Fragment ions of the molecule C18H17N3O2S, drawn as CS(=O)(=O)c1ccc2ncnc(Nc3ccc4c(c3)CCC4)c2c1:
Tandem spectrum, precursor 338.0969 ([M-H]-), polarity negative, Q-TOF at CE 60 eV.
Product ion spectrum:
SMALL [<5%]: 231.0920 [C16H11N2-]; 255.0796; 274.0972. MEDIUM [5-30%]: 256.0869; 142.0410 [C8H4N3-]; 257.0946. LARGE [>30%]: 258.1031 [C17H12N3-].
